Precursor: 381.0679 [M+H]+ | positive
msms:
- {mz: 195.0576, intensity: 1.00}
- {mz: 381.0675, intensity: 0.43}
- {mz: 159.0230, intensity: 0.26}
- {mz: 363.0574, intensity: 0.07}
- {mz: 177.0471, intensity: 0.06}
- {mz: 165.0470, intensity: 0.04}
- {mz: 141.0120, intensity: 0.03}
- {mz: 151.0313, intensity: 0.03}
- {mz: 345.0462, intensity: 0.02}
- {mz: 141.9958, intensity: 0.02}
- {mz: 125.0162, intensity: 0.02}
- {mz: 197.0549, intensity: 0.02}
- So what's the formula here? C17H17ClN2O4S
- SMILES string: O=C(O)c1csc(CNC(=O)C2(c3cccc(Cl)c3)CCOCC2)n1
- MS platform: Bruker timsTOF Pro 2
- Energy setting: 20 eV
- CCS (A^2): 183.5
